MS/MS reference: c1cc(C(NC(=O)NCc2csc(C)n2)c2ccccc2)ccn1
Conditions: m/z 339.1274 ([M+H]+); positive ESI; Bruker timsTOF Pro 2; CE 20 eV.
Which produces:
112.022=48 = C5H6NS+
129.049=100 = C5H9N2S+
155.028=8 = C6H7N2OS+
168.082=82 = C12H10N+
185.107=10 = C12H13N2+
211.087=27 = C13H11N2O+
339.129=17 = C18H19N4OS+
CCS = 184.1
